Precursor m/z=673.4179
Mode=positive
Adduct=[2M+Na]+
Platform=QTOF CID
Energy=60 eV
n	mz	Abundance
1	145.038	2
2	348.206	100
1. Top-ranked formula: C20H27N3O
2. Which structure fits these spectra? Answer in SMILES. O=C(CCc1c[nH]cn1)N1CCCCC1c1ccc(C(C)C)cc1
